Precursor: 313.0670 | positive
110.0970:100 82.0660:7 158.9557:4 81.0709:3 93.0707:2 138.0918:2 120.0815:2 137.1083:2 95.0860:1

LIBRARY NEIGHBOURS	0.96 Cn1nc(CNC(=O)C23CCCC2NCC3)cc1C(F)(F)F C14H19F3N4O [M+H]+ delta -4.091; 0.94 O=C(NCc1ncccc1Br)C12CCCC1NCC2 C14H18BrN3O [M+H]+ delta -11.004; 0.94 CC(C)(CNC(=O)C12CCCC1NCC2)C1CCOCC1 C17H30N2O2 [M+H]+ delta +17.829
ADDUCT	[M+H]+
FORMULA	C12H17BrN4O
FRAGMENTS	158.9557 C4H4BrN2+; 110.0970 C7H12N+; 82.0660 C5H8N+; 81.0709 C6H9+
RDBE	6
SMILES	O=C(NCc1[nH]ncc1Br)C12CCCC1NCC2
INSTRUMENT	Bruker timsTOF Pro 2
COLLISION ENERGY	40 eV
CCS	168.5
